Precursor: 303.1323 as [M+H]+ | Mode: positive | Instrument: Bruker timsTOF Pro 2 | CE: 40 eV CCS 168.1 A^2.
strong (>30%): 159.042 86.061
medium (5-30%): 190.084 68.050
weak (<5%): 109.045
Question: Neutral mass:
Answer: 302.1242
Question: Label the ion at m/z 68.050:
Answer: C4H6N+
Question: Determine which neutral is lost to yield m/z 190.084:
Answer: C5H7NO2
Question: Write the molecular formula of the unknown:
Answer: C14H17F3N2O2
Question: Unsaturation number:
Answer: 6
Question: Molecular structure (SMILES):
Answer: CN(Cc1cccc(C(F)(F)F)c1)C(=O)C1CC(O)CN1
